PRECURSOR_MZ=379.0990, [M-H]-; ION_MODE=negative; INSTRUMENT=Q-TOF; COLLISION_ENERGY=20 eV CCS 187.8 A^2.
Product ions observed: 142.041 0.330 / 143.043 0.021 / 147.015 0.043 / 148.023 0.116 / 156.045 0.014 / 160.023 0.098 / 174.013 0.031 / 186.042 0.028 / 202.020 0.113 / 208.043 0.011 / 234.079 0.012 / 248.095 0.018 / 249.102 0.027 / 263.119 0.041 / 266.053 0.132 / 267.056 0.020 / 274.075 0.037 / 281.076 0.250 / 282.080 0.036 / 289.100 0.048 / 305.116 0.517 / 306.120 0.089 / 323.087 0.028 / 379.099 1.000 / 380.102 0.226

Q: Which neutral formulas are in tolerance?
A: C16H10F2N10 (+1.3 ppm), C18H16N6O2S (+1.9 ppm), C10H17F5N6O2S (+2.3 ppm), C17H18ClFN4O3 (+3.0 ppm), C12H20F4N2O5S (+8.9 ppm); 161 CHNOPSFCl formulas within 10 ppm
Q: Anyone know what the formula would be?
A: C18H16N6O2S
Q: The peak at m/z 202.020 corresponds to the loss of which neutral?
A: C10H11NO2
Q: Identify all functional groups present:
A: amide, methoxy, thioether, benzene ring, pyrimidine
Q: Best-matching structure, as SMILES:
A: c1cccc2nc(SCC(=O)NCc3ccc(OC)cc3)n3nnnc3c12
